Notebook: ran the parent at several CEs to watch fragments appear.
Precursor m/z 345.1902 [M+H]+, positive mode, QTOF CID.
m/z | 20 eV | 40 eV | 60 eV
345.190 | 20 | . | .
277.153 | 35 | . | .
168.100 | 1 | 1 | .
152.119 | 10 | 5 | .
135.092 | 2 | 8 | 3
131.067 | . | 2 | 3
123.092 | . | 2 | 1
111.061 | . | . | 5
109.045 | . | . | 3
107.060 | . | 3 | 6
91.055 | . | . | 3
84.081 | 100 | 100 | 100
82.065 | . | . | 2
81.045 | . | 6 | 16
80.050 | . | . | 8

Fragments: 277.153 C13H20F3N2O+, 84.081 C5H10N+, 81.045 C4H5N2+
Formula: C16H23F3N4O
Smiles: O=C(NC1CCC(C(F)(F)F)CC1)N1CCCCC1c1cn[nH]c1
